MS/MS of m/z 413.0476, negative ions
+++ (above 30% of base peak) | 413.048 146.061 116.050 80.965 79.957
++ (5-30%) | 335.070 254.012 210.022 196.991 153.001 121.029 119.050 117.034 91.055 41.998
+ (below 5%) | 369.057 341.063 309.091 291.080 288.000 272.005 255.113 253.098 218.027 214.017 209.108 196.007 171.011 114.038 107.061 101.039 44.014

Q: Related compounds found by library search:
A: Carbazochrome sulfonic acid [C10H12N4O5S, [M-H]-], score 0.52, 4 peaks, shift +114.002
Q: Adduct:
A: [M-H]-
Q: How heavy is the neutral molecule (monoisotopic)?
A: 414.0555
Q: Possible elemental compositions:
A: C16H18N2O7S2 (-1.6 ppm), C24H11FO6 (+2.2 ppm), C13H19O13P (-3.5 ppm); 140 CHNOPSFCl formulas within 5 ppm
Q: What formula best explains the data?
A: C16H18N2O7S2
Q: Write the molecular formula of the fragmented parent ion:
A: C16H17N2O7S2-
Q: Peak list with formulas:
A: 116.050 C8H6N-, 80.965 HO3S-, 79.957 O3S-
Q: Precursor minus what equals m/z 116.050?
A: C8H11NO7S2
Q: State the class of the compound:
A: Organic acids and derivatives > Carboxylic acids and derivatives > Amino acids, peptides, and analogues
Q: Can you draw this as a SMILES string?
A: C1(C)(C)SC2C(NC(=O)C(c3ccccc3)S(=O)(=O)O)C(=O)N2C1C(=O)O
Q: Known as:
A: Sulbenicillin
Q: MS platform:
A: Orbitrap ID-X, MSn scans merged into one pseudo-MS2
Q: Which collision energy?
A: merged NCE 20/30/40/60
